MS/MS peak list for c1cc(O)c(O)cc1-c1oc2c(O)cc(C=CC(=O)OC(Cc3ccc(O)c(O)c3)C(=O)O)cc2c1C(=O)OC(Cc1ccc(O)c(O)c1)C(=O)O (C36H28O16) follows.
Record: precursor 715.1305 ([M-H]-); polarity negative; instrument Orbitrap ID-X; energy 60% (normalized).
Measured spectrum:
72.9930/2;
107.0501/3;
134.0373/9;
135.0451/100;
179.0348/3;
211.0759/4;
221.0601/5;
237.0549/4;
239.0704/6;
249.0549/2;
265.0493/6;
266.0571/3;
267.0650/31;
293.0446/3;
311.0544/73
